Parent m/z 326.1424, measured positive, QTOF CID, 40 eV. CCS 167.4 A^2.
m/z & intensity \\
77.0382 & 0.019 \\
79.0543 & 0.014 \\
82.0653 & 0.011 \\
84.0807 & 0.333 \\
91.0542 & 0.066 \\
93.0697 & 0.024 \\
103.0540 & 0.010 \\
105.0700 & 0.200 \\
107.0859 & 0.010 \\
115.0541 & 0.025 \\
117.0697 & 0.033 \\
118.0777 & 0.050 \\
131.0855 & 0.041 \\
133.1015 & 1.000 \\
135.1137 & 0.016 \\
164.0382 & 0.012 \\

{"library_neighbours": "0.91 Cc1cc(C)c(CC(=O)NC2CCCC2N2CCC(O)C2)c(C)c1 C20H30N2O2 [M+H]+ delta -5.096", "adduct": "[M+H]+", "formula": "C16H23NO4S", "fragments": "133.1015 C10H13+, 118.0777 C9H10+, 84.0807 C5H10N+", "diagnostic_ions": "84.0807 = tetrahydropyridinium (piperidine type)", "rdbe": "6", "smiles": "Cc1cc(C)c(C)c(S(=O)(=O)N2CCCCC2C(=O)O)c1C"}
